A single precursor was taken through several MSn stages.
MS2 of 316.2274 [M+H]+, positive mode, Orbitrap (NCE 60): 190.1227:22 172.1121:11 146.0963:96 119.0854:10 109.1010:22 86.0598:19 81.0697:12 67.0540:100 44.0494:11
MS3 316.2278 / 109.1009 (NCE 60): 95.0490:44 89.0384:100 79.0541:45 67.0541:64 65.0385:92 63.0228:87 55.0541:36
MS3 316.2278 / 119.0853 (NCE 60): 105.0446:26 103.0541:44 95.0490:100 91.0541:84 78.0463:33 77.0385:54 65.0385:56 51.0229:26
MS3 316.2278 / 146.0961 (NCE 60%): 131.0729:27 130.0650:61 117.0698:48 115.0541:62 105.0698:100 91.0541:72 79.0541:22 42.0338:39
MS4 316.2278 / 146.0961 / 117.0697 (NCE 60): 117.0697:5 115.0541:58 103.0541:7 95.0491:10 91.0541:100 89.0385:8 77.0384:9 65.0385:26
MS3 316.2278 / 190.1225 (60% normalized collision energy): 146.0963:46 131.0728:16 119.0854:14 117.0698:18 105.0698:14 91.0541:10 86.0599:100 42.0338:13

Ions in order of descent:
C20H30NO2+, minus C12H17NO2 gives C8H13+
C20H30NO2+, minus C11H19NO2 gives C9H11+
C20H30NO2+, minus C10H18O2 gives C10H12N+, minus CH3N gives C9H9+
C20H30NO2+, minus C8H14O gives C12H16NO+
Which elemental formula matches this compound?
C20H29NO2
Into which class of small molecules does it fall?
Organoheterocyclic compounds / Tetrahydroisoquinolines
Suggested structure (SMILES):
C(OCC1CC2CCC1C2)C(O)CN1CCc2ccccc2C1
